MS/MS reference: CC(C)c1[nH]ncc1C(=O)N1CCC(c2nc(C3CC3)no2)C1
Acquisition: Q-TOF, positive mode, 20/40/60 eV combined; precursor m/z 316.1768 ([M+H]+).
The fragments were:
mz,intensity
109.041,52
109.077,29
119.061,46
121.041,25
122.048,46
137.072,999
180.114,88
316.177,43
